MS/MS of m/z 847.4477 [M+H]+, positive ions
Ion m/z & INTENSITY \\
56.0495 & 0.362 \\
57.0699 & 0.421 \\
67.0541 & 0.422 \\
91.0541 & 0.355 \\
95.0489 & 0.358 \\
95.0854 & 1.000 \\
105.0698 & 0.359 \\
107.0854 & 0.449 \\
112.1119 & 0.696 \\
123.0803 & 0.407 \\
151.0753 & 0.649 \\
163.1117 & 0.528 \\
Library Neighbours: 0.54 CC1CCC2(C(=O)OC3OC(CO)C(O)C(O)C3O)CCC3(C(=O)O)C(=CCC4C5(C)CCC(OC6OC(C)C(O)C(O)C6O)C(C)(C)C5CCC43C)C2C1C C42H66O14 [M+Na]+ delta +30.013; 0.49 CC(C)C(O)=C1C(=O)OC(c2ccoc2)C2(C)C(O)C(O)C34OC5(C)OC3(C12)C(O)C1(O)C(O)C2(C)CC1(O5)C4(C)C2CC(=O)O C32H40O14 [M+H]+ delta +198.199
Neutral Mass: 846.4415
Formula: C46H62N4O11
Class: Macrolactams
Name: rifabutin
Smiles: COC1C=COC2(C)Oc3c(C)c(O)c4c(O)c(c5c(c4c3C2=O)=NC2(CCN(CC(C)C)CC2)N=5)NC(=O)C(C)=CC=CC(C)C(O)C(C)C(O)C(C)C(OC(C)=O)C1C
Instrument: Orbitrap ID-X, MSn scans merged into one pseudo-MS2
Collision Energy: NCE 20/30/40/60 merged
